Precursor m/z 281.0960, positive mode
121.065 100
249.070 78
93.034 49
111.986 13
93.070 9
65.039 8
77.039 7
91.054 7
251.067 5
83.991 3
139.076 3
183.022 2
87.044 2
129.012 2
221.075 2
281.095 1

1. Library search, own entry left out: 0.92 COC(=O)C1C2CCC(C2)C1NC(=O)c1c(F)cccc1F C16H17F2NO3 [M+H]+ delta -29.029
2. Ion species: [M+H]+
3. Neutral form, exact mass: 280.0882
4. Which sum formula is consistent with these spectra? C13H16N2O3S
5. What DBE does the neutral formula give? 7
6. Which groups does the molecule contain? ester; amide; methoxy; thiazole
7. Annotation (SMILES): O=C(NC1C2CCC(C2)C1C(=O)OC)c1cscn1
8. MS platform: Bruker timsTOF Pro 2
9. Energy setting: stepped 20/40/60 eV
10. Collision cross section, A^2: 159.5
